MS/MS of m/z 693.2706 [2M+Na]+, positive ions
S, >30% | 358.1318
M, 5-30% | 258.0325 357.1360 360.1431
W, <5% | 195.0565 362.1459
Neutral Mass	335.1416
Formula	C15H21N5O2S
Rdbe	8
Smiles	Cc1occc1-c1nnc(SCC(=O)N2CCN(C)CC2)n1C
Instrument	Bruker timsTOF Pro 2
Collision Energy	20/40/60 eV combined
Ccs	258.5
